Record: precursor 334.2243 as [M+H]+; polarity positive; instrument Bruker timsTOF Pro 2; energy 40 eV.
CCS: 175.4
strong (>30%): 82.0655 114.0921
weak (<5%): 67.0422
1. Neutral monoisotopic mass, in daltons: 333.2165
2. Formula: C17H27N5O2
3. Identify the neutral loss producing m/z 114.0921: C11H16N4O
4. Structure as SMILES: COC1CC(C(=O)N2CCC(N(C)c3cccnn3)CC2)N(C)C1
